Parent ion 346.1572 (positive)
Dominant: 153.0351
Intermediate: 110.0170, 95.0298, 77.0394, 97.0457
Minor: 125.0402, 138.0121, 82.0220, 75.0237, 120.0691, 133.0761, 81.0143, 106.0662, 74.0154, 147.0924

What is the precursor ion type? [M+H]+
Candidate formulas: C20H24ClNO2 (+1.1 ppm), C18H20FN3O3 (+3.1 ppm), C9H24ClN7O5 (-8.2 ppm), C13H23N5O4S (+8.3 ppm), C23H20FNO (-8.6 ppm); 58 CHNOPSFCl formulas within 10 ppm
Elemental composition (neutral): C18H20FN3O3
Write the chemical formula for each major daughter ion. 153.0351 C8H6FO2+; 97.0457 C6H6F+; 95.0298 C6H4F+
In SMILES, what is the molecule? COc1ccc(C(=O)NCc2cccc(N3CCOCC3)n2)c(F)c1
MS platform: Bruker timsTOF Pro 2
Collision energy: 60 eV
Collision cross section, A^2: 181.0
